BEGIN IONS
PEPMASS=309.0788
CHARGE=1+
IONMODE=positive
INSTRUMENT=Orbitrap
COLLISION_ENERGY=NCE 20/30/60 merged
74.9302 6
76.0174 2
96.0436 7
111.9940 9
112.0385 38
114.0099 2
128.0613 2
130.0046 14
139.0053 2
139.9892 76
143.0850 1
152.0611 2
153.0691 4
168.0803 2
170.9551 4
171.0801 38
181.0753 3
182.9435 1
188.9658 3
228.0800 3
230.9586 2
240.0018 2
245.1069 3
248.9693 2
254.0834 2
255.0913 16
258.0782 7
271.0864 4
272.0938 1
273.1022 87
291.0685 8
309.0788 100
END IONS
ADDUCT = [M+H]+
NEUTRAL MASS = 308.0716
CANDIDATE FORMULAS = C18H13ClN2O (-0.4 ppm), C8H16N6O3S2 (-3.3 ppm), C8H13FN6O4S (+4.0 ppm); 34 CHNOPSFCl formulas within 5 ppm
FORMULA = C18H13ClN2O
FRAGMENTS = 291.0685 C18H12ClN2+; 273.1022 C18H13N2O+; 258.0782 C17H10N2O+; 255.0913 C18H11N2+; 153.0691 C12H9+; 139.9892 C6H3ClNO+; 111.9940 C5H3ClN+
SMILES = O=C(Nc1ccc2c3c(cccc13)CC2)c1cccnc1Cl
